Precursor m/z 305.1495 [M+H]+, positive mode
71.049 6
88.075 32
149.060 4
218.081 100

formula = C16H20N2O4
fragments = 218.081 C12H12NO3+; 88.075 C4H10NO+; 71.049 C4H7O+
smiles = O=C(Nc1ccccc1C(=O)N1CCOCC1)C1CCCO1
instrument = Orbitrap ID-X
collision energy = 20% (normalized)
